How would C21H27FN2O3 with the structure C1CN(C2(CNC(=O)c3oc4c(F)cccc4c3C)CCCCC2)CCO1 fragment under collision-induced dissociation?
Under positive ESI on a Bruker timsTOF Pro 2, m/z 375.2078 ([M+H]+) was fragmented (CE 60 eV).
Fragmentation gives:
177.0350 999 C10H6FO2+
121.0453 110 C8H6F+
95.0860 108 C7H11+
88.0763 99 C4H10NO+
101.0391 78 C8H5+
149.0403 49 C9H6FO+
194.0619 31 C10H9FNO2+
123.0607 29 C8H8F+
